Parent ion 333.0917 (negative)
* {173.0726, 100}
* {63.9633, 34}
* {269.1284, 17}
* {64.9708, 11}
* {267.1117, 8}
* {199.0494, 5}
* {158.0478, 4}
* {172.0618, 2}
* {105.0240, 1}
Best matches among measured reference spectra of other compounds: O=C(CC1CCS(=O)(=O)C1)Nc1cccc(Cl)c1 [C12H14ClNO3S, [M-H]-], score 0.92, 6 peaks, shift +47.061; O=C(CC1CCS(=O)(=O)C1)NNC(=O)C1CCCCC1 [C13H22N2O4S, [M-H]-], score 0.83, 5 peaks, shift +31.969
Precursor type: [M-H]-
Formula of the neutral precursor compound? C16H18N2O4S
Can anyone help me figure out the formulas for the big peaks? 269.1284 C16H17N2O2-; 173.0726 C10H9N2O-; 63.9633 O2S-
SMILES: O=C(CC1CCS(=O)(=O)C1)Nc1ccc2nc(C3CC3)oc2c1
MS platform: Bruker timsTOF Pro 2
Which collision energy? 40 eV
CCS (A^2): 186.7
